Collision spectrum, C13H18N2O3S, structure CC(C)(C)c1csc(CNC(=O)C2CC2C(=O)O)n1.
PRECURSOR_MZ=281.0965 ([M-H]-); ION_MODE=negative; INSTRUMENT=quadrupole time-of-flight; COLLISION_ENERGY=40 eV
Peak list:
LARGE (over 30%): 140.054 [C7H10NS-], 125.030 [C6H7NS-] | MEDIUM (5 to 30%): 124.022 [C6H6NS-]
